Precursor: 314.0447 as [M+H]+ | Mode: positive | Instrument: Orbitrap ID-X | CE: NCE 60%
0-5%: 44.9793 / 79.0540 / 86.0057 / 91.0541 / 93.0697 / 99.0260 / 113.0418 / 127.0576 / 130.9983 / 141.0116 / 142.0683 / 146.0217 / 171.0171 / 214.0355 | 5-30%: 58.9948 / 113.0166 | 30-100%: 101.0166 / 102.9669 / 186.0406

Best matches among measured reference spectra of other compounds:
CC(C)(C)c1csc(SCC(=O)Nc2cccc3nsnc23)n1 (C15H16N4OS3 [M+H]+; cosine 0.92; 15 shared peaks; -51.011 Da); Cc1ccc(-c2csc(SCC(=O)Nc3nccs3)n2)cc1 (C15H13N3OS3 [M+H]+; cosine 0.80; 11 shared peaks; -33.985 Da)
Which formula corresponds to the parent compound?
C12H15N3OS3
Identify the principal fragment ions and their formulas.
186.0406 C8H12NS2+, 101.0166 C3H5N2S+, 58.9948 C2H3S+
Annotated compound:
2-[(4-tert-butyl-1,3-thiazol-2-yl)sulfanyl]-N-(1,3-thiazol-2-yl)acetamide
Proposed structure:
CC(C)(C)c1csc(SCC(=O)Nc2nccs2)n1
